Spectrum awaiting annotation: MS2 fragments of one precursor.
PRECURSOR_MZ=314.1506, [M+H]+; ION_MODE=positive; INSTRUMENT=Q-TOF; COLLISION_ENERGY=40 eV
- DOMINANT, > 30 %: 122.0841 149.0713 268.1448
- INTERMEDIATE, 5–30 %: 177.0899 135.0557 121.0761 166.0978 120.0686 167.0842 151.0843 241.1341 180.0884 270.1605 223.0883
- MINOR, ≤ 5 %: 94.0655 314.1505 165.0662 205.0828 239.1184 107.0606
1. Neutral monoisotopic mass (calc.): 313.1426
2. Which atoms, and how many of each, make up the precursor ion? C17H20N3O3+
3. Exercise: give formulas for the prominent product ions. 270.1605 C16H20N3O+, 268.1448 C16H18N3O+, 166.0978 C8H12N3O+, 149.0713 C8H9N2O+, 135.0557 C7H7N2O+, 122.0841 C7H10N2+, 121.0761 C7H9N2+, 120.0686 C7H8N2+
4. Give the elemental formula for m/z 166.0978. C8H12N3O+
5. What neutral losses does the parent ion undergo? CO2 (carbon dioxide) to 270.1605, CH2O2 (formic acid (or H2O + CO)) to 268.1448
6. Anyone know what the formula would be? C17H19N3O3
7. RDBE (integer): 10
8. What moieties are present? carboxylic acid; amide; aniline nitrogen; benzene ring; pyridine
9. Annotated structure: CN(C)c1ccc(C(=O)NC(Cc2ccccc2)C(=O)O)cn1
10. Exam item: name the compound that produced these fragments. (2R)-2-{[6-(dimethylamino)pyridin-3-yl]formamido}-3-phenylpropanoic acid
